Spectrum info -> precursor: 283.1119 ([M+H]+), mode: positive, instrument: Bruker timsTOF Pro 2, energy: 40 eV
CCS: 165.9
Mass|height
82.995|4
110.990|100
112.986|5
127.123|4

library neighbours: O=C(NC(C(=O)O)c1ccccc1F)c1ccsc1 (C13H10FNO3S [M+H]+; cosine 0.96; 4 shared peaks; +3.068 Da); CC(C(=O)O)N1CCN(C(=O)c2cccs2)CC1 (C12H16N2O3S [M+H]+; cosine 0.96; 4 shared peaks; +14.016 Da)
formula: C13H18N2O3S
precursor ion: C13H19N2O3S+
groups: carboxylic acid; amide; tertiary amine; piperazine; thiophene
smiles: O=C(c1cccs1)N1CCN(C(CC)C(=O)O)CC1
name: 2-[4-(thiophene-2-carbonyl)piperazin-1-yl]butanoic acid
